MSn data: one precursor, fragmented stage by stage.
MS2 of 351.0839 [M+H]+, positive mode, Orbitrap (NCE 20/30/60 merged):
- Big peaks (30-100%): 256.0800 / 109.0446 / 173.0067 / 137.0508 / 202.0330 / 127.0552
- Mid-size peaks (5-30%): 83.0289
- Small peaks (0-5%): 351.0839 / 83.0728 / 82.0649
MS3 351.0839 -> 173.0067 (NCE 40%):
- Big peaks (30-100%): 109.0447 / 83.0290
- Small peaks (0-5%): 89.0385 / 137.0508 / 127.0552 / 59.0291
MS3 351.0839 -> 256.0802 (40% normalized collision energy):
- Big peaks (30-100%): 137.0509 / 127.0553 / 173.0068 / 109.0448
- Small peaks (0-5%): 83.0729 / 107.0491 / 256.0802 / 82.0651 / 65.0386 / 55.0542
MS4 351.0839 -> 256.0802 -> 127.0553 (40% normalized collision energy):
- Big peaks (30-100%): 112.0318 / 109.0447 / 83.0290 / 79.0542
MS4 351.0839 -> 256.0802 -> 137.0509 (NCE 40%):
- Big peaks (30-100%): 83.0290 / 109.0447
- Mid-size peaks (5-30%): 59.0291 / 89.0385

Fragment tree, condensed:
C13H20FN2O4S2+ -(C6H14N2O2S)-> C7H6FO2S+
C13H20FN2O4S2+ -(CH5NO2S)-> C12H15FNO2S+ -(C8H4F)-> C4H11NO2S+
1. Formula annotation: C13H19FN2O4S2
2. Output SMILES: Cc1ccc(S(=O)(=O)N2CCCC(NS(C)(=O)=O)C2)cc1F
